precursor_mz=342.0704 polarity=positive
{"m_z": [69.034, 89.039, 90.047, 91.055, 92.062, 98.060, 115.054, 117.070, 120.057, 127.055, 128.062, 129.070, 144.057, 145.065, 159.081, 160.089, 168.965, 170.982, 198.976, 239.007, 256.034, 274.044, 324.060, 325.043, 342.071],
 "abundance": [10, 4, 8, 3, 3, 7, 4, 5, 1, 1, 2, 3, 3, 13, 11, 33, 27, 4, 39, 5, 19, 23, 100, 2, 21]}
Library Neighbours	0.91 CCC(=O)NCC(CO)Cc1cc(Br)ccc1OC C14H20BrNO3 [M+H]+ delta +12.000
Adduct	[M+H]+
Formula	C15H20BrNO3
Fragments	324.060 C15H19BrNO2+; 274.044 C11H17BrNO2+; 198.976 C8H8BrO+; 168.965 C7H6Br+; 160.089 C11H12O+
Neutral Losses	H2O (water) to 324.060
Smiles	COc1ccc(Br)cc1CC(CO)CNC(=O)C1CC1
Name	N-{2-[(5-bromo-2-methoxyphenyl)methyl]-3-hydroxypropyl}cyclopropanecarboxamide
Instrument	Bruker timsTOF Pro 2
Collision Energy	stepped 20/40/60 eV
Ccs	170.1
